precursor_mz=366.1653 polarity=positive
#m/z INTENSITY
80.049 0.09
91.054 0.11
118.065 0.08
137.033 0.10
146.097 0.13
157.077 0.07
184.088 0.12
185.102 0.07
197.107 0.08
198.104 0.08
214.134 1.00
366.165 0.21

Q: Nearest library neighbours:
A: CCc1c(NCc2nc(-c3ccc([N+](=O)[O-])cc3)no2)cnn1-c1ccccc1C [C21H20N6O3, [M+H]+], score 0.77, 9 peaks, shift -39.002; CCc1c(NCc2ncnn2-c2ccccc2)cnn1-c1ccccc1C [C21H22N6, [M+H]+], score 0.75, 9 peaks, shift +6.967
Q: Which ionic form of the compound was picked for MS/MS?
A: [M+H]+
Q: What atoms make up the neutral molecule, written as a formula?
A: C16H18F3N7
Q: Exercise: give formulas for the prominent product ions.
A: 214.134 C13H16N3+, 198.104 C12H12N3+, 197.107 C13H13N2+, 184.088 C11H10N3+, 157.077 C10H9N2+, 91.054 C7H7+, 80.049 C5H6N+
Q: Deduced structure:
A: c1nn(-c2ccccc2C)c(CC)c1NCc1nnnn1CC(F)(F)F
Q: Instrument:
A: Bruker timsTOF Pro 2
Q: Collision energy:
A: stepped 20/40/60 eV
Q: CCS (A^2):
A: 180.3
